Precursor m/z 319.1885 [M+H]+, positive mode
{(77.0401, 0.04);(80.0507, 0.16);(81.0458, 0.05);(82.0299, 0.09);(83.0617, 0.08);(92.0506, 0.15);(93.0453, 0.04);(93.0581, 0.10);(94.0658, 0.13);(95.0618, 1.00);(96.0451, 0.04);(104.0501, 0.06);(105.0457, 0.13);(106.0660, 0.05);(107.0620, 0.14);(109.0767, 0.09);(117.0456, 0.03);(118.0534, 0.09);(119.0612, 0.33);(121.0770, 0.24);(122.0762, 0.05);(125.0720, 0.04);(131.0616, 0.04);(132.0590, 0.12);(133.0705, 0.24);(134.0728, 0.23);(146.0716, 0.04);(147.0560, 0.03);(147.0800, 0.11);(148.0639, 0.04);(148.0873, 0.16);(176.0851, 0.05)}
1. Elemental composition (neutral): C15H22N6O2
2. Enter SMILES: CC(C)c1nc(CNC2CC(=O)N(C)C2c2ccnn2C)no1
3. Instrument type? Bruker timsTOF Pro 2
4. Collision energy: 60 eV
5. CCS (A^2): 179.8
